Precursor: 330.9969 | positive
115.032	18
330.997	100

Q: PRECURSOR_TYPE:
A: [M+H]+
Q: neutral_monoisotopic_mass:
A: 329.9900
Q: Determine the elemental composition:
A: C12H11ClN2O3S2
Q: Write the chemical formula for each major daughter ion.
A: 115.032 C4H7N2S+
Q: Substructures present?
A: amide; sulfone; benzene ring; thiazole; aryl chloride
Q: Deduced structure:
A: Cc1csc(NC(=O)CS(=O)(=O)c2ccc(Cl)cc2)n1
Q: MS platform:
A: Orbitrap ID-X
Q: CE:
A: NCE 15
